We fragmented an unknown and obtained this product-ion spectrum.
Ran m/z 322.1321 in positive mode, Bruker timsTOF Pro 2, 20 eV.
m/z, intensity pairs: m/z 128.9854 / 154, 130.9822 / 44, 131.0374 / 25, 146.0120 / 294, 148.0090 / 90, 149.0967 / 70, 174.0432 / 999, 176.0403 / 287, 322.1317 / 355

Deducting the [M+H]+ adduct from the precursor gives 322.1321 - 1.0073 = 321.1248 Da.
46 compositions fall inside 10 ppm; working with C16H20ClN3O2 (+1.3 ppm; RDBE 8).
Proposed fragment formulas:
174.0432 C6H9ClN3O+, loss of C10H12O
149.0967 C10H13O+, loss of C6H8ClN3O
146.0120 C4H5ClN3O+, loss of C12H16O
128.9854 C4H2ClN2O+, loss of C12H19NO
Compound: CCn1ncc(Cl)c1C(=O)NC(C)(C)c1ccccc1OC; Formula: C16H20ClN3O2
